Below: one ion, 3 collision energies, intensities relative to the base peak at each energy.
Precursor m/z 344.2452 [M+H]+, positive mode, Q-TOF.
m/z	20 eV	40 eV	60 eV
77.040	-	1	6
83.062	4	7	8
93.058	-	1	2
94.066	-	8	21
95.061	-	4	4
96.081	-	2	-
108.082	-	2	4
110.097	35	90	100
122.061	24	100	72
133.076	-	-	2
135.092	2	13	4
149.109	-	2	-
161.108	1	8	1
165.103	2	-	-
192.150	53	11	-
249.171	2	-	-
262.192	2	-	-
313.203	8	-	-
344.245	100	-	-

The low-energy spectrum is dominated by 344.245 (C19H30N5O+), the high-energy spectrum by 110.097 (C7H12N+).
Fragments: 192.150 C11H18N3+, 135.092 C8H11N2+, 122.061 C7H8NO+, 110.097 C7H12N+, 94.066 C6H8N+
Formula: C19H29N5O
Smiles: Cc1ccn(C)c1C(=O)N(C)CC1CCCN(C)C1c1cncn1C
